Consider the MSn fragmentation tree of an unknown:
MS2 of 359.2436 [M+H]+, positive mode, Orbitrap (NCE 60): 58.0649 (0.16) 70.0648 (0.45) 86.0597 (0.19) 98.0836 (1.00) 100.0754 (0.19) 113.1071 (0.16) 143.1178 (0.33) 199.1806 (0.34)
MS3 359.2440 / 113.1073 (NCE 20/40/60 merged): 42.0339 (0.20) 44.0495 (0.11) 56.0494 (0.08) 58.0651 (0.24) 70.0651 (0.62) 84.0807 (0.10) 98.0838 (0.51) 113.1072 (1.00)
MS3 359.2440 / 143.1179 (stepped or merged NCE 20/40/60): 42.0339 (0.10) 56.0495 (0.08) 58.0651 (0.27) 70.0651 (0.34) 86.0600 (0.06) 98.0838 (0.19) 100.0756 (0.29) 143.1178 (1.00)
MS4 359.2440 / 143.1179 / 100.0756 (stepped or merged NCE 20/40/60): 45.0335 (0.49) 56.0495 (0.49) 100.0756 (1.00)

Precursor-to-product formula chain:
C20H31N4O2+, minus C14H18N2O2 gives C6H13N2+
C20H31N4O2+, minus C13H16N2O gives C7H15N2O+, minus C2H5N gives C5H10NO+
Formula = C20H30N4O2
Smiles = Cc1ccc(-c2noc(CN3CCN(CC(O)C(C)(C)C)CC3)n2)cc1
